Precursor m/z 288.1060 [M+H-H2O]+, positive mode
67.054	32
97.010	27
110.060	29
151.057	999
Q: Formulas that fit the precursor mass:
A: C8H21ClFN5O2S (+1.4 ppm), C7H21FN5O3PS (+2.0 ppm), C16H19NO3S (+2.4 ppm), C14H21F2NS2 (+3.1 ppm); 14 CHNOPSFCl formulas within 5 ppm
Q: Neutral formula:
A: C16H19NO3S
Q: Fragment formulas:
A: 151.057 C9H11S+; 67.054 C5H7+
Q: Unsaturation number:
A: 8
Q: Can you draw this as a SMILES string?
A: O=C(NCC(O)c1ccoc1)C1(c2cccs2)CCCC1
Q: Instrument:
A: Orbitrap ID-X
Q: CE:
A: NCE 30
